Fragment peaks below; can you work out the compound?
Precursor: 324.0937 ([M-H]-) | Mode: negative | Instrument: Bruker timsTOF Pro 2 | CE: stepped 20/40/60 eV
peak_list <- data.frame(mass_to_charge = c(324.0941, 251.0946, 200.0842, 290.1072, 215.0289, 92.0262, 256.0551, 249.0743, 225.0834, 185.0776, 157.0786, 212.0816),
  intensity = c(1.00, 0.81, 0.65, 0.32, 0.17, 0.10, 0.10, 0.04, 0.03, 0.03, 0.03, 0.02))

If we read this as [M-H]-, the neutral should be 324.0937 + 1.0073 = 325.1010 Da.
For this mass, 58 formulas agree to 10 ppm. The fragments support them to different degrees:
C13H16FN5O2S +0.3 ppm, 96%
C14H20N3O2PS -1.3 ppm, 100%
C15H20ClN3OS -1.8 ppm, 96%
C10H17F2N5O3S -3.2 ppm, 96%
C16H15N5OS +3.8 ppm, 98%
Tied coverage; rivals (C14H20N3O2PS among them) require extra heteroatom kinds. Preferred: C16H15N5OS, +3.8 ppm, RDBE 12.
Identify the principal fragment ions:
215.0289 C11H7N2OS-, loss of C5H7N3
92.0262 C4H2N3-, loss of C12H12N2OS
Suggested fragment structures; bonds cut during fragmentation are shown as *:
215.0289 *Sc1nc(=O)c(C)c(-c2ccccc2)[nH]1
92.0262 *c1nccc(N)n1
Best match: 2-{[(4-aminopyrimidin-2-yl)methyl]sulfanyl}-5-methyl-6-phenyl-1,4-dihydropyrimidin-4-one (C16H15N5OS), SMILES C(Sc1nc(=O)c(C)c(-c2ccccc2)[nH]1)c1nccc(N)n1
